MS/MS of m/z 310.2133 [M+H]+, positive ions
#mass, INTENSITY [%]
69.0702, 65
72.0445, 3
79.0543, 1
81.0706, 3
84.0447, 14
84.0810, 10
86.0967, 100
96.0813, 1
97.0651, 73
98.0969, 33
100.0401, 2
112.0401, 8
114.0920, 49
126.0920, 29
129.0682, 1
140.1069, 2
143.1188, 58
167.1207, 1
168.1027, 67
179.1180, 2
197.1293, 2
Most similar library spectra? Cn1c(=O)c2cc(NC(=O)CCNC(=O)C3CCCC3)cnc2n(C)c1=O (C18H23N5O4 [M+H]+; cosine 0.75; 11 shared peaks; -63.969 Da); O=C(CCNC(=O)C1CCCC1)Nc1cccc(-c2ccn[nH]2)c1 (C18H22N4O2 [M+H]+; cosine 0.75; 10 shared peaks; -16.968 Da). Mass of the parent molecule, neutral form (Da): 309.2052. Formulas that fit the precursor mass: C9H27N9OS (+0.3 ppm), C13H28FN3O4 (-1.2 ppm), C16H27N3O3 (+2.5 ppm), C14H24FN7 (-5.5 ppm), C13H31N3O3S (-8.4 ppm); 14 CHNOPSFCl formulas within 10 ppm. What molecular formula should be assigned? C16H27N3O3. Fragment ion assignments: 168.1027 C9H14NO2+, 143.1188 C7H15N2O+, 97.0651 C6H9O+, 86.0967 C5H12N+, 69.0702 C5H9+. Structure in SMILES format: O=C(CCNC(=O)C1CCCC1)NCC(=O)N1CCCCC1. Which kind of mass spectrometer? Bruker timsTOF Pro 2. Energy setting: 40 eV. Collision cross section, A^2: 181.9.
